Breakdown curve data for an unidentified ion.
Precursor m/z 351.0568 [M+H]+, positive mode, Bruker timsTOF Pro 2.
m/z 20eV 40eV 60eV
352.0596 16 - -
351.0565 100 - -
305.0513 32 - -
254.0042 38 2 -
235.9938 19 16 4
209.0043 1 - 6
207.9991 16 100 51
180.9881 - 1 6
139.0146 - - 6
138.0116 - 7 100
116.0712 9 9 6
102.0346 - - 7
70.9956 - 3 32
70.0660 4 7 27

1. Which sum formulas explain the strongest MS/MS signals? 305.0513 C15H14ClN2OS+; 235.9938 C11H7ClNOS+; 207.9991 C10H7ClNS+; 70.0660 C4H8N+
2. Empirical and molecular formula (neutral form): C16H15ClN2O3S
3. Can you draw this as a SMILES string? C1CC(C(=O)O)N(C(=O)Cc2csc(-c3ccccc3Cl)n2)C1
